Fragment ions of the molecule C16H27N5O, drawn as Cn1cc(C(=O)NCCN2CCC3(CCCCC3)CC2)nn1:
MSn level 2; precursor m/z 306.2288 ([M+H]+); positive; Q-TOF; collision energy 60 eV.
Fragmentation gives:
Peak m/z   Rel. Int.
67.0544    0.04
79.0541    0.04
81.0697    0.07
82.0289    1.00
95.0859    0.05
99.0559    0.06
109.1016   0.04
110.0477   0.04
125.0713   0.05
154.1597   0.03
166.1596   0.07
180.1756   0.11
CCS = 178.7
